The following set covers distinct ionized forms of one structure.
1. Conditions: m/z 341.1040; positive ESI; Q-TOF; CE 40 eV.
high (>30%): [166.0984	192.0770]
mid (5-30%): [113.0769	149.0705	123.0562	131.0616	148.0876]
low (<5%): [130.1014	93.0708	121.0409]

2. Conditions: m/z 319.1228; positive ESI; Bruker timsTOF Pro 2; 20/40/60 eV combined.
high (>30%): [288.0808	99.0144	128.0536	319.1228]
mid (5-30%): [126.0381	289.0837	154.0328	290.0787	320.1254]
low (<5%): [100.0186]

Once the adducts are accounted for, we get 318.1148 from 341.1040 as [M+Na]+, 318.1155 from 319.1228 as [M+H]+.
Which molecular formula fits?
C15H18N4O2S
Assign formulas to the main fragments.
from the [M+H]+ precursor, 288.0808 C14H14N3O2S+, 154.0328 C7H8NOS+, 128.0536 C6H10NS+, 126.0381 C6H8NS+, 99.0144 C4H5NS+
Give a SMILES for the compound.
CCCc1ncc(C(=O)Nc2cccc(NC(=O)NC)c2)s1
